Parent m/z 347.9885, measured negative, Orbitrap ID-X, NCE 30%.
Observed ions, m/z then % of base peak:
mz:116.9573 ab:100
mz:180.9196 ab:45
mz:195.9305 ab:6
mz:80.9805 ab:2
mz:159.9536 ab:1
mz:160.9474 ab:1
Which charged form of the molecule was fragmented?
[M-H]-
Exact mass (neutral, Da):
348.9958
Formula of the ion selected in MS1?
C11H11ClN3O4S2-
Can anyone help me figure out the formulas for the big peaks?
195.9305 C4H3ClNO2S2-, 180.9196 C4H2ClO2S2-, 116.9573 C4H2ClS-
Which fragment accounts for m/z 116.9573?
C4H2ClS-
How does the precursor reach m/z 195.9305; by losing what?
C7H8N2O2
Q: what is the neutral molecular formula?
C11H12ClN3O4S2
From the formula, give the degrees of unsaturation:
7
Substructures:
carboxylic acid; sulfonamide; thiophene; pyrazole; aryl chloride
Putative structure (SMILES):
Cc1c(C(NS(=O)(=O)c2ccc(Cl)s2)C(=O)O)cnn1C
